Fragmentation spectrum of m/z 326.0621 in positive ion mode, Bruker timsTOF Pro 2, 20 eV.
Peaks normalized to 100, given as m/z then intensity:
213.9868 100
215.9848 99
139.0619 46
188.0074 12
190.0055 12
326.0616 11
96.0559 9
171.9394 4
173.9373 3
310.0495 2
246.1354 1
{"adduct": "[M+H]+", "precursor_ion": "C12H17BrN5O+", "formula": "C12H16BrN5O", "smiles": "Cc1nc(CNC(=O)c2cc(Br)cn2C(C)C)n[nH]1"}
